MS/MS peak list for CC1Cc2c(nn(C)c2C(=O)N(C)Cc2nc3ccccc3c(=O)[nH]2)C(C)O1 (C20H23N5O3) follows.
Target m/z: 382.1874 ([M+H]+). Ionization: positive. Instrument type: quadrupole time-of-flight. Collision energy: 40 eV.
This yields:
- Big peaks (above 30% of base peak): 193.098 [C10H13N2O2+]; 175.087 [C10H11N2O+]; 149.071 [C8H9N2O+]; 147.092 [C9H11N2+]
- Mid-size peaks (5-30%): 216.077 [C11H10N3O2+]; 147.056 [C8H7N2O+]; 132.068 [C8H8N2+]; 106.065 [C7H8N+]
Ion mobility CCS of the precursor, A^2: 196.8
